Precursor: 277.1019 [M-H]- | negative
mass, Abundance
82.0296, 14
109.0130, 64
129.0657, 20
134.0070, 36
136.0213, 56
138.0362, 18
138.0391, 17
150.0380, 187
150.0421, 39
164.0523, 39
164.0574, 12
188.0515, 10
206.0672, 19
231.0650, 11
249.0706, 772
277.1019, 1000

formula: C14H18N2O2S
groups: amide; alcohol; secondary amine; thioether; benzene ring; pyrrolidine
smiles: O=C(NC1CCSc2ccccc21)C1CC(O)CN1
name: N-(3,4-dihydro-2H-1-benzothiopyran-4-yl)-4-hydroxypyrrolidine-2-carboxamide
instrument: Bruker timsTOF Pro 2
collision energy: 20/40/60 eV combined
ccs: 165.3
